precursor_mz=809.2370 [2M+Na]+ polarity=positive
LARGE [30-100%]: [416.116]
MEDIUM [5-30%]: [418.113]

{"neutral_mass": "393.1255", "formula": "C19H21ClFN3O3", "instrument": "Bruker timsTOF Pro 2", "collision_energy": "40 eV", "ccs": "271.0"}
